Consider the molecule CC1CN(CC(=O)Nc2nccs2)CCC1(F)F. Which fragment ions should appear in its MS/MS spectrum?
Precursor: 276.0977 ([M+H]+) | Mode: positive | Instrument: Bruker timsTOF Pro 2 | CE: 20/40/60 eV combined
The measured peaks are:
M/Z: 76.056; 87.061; 102.072; 128.088; 148.094; 276.098
relative abundance: 5; 2; 4; 11; 100; 23
CCS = 157.6
